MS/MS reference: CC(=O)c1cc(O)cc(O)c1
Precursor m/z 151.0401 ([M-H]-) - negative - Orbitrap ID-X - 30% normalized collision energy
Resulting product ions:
intense (above 30% of base peak): 41.003 [C2HO-],65.039 [C5H5-],107.050 [C7H7O-],109.029 [C6H5O2-],151.040 [C8H7O3-] | moderate (5-30%): 55.019 | faint (below 5%): 81.034 [C5H5O-],108.022 [C6H4O2-]
